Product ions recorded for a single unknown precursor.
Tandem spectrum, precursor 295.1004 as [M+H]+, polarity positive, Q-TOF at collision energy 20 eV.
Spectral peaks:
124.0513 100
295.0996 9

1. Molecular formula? C13H12F2N4O2
2. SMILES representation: C(=O)(c1nnn(C)c1C)N1CCOc2c1ccc(F)c2F
